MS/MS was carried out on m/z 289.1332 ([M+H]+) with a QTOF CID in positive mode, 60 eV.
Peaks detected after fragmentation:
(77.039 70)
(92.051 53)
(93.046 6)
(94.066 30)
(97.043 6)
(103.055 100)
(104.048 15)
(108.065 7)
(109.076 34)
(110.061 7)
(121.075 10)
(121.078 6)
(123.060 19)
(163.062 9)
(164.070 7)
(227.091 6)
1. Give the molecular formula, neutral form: C16H17FN2O2
2. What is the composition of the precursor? C16H18FN2O2+
3. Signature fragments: 77.039 = phenyl
4. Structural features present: amide; alcohol; aniline nitrogen; benzene ring; aryl fluoride
5. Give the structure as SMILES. CC(Nc1cccc(NC(=O)CO)c1)c1cccc(F)c1
